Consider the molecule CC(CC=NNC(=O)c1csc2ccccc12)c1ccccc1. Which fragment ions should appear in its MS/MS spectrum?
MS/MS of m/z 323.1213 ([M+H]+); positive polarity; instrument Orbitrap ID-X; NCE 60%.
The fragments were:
91.0538 100; 109.0757 5; 119.0853 6; 135.0260 22; 150.0370 6; 177.0480 96
